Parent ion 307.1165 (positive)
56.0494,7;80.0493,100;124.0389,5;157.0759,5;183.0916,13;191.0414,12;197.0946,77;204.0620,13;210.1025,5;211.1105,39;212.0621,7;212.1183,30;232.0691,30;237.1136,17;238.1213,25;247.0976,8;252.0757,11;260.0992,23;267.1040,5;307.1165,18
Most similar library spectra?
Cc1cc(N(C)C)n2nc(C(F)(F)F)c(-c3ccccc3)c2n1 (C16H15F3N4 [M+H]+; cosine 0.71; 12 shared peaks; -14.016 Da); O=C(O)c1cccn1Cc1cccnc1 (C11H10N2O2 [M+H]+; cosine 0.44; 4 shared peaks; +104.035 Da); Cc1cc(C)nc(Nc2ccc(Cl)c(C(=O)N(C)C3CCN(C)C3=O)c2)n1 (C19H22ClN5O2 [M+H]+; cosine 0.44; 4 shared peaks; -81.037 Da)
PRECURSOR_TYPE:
[M+H]+
Top-ranked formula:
C15H13F3N4
Any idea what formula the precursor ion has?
C15H14F3N4+
Exercise: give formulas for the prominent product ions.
260.0992 C14H12F2N3+; 247.0976 C15H11N4+; 238.1213 C14H14N4+; 237.1136 C14H13N4+; 210.1025 C13H12N3+
Library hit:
N,5-dimethyl-3-phenyl-2-(trifluoromethyl)pyrazolo[1,5-a]pyrimidin-7-amine
Suggested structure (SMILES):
CNc1cc(C)nc2c(-c3ccccc3)c(C(F)(F)F)nn12
Which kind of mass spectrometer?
Orbitrap ID-X
Which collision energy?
NCE 60%
